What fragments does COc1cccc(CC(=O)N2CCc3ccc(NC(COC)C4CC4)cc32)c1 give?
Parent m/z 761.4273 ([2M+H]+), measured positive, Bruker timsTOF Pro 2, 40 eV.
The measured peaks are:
  peak_mz   Abund %       Ion
=============================
   99.081         3   C6H11O+
  135.092         4  C8H11N2+
  283.145       100 C17H19N2O2+
  295.145         7 C18H19N2O2+
  349.191        14 C22H25N2O2+
  381.218        34 C23H29N2O3+
CCS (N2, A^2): 270.2
